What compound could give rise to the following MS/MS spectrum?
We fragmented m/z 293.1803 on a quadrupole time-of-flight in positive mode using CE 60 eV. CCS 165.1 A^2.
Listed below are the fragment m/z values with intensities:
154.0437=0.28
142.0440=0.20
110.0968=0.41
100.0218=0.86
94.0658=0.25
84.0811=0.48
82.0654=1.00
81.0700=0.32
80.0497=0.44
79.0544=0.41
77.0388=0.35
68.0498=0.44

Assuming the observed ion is [M+H]+, M is 293.1803 - 1.0073 = 292.1730 Da.
Even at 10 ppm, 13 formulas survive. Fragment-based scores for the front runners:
C12H25FN4OS -1.0 ppm, 89%
C15H24N4S +2.9 ppm, 100%
C13H26FN2O2P +4.9 ppm, 78%
C12H22F2N4O2 +6.6 ppm, 94%
C17H25ClN2 +8.2 ppm, 80%
Most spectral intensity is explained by C15H24N4S; it sits at +2.9 ppm with RDBE 6.
Fragment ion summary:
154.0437 C6H8N3S+, loss of C9H17N
110.0968 C7H12N+, loss of C8H13N3S
84.0811 C5H10N+, loss of C10H15N3S
82.0654 C5H8N+, loss of C10H17N3S
81.0700 C6H9+, loss of C9H16N4S
80.0497 C5H6N+, loss of C10H19N3S
79.0544 C6H7+, loss of C9H18N4S
77.0388 C6H5+, loss of C9H20N4S
68.0498 C4H6N+, loss of C11H19N3S
Cleavage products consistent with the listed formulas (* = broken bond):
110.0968 *C1CCC(*)N1C(C)C
The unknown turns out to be 3-(3-cyclopropyl-1,2,4-thiadiazol-5-yl)-9-(propan-2-yl)-3,9-diazabicyclo[4.2.1]nonane; its formula is C15H24N4S and its SMILES is CC(C)N1C2CCC1CN(c1nc(C3CC3)ns1)CC2.
